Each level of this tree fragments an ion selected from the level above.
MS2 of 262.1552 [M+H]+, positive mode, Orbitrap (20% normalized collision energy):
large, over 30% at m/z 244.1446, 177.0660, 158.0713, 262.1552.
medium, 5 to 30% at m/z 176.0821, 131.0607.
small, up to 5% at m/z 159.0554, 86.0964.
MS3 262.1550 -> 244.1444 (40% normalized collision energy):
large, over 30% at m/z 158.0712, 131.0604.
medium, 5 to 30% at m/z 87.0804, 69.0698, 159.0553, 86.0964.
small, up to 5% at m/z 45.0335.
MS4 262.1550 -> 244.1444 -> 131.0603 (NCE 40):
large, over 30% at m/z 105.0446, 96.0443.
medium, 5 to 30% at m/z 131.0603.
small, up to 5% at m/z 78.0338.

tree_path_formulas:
C14H20N3O2+ -(H2O)-> C14H18N3O+ -(C6H11NO)-> C8H7N2+
Question: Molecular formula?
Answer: C14H19N3O2
Question: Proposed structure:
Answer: CC(O)C(C)(C)NC(=O)Cc1cn2ccccc2n1
